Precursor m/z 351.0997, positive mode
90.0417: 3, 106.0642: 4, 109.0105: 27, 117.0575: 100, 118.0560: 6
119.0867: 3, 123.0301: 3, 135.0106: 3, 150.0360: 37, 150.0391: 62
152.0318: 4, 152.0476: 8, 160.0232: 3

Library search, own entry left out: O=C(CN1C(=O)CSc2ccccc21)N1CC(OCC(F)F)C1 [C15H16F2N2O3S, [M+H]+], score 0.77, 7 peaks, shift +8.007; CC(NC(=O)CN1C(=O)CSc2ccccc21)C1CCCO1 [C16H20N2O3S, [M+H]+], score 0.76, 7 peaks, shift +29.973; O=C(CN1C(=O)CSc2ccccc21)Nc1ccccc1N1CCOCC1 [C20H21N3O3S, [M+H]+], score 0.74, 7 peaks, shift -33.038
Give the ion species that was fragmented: [M+H]+
Neutral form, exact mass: 350.0936
Which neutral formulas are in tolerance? C17H19O6P (+1.4 ppm), C9H13ClF2N10O (-1.8 ppm), C13H20Cl2N4O3 (+3.4 ppm), C16H18N2O5S (-3.5 ppm); 111 CHNOPSFCl formulas within 10 ppm
What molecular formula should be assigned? C16H18N2O5S
Label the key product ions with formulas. 150.0360 C8H8NS+, 117.0575 C8H7N+, 109.0105 C6H5S+
Detected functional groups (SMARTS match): carboxylic acid; amide; lactam; thioether; benzene ring; morpholine
Proposed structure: O=C(O)CC1CN(C(=O)CN2C(=O)CSc3ccccc32)CCO1
Instrument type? Bruker timsTOF Pro 2
CE: 60 eV
Collision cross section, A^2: 257.7
